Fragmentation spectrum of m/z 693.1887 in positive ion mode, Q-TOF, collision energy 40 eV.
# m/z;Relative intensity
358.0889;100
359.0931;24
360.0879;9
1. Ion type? [2M+Na]+
2. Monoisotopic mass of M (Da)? 335.0991
3. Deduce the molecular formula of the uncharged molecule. C17H18FNO3S
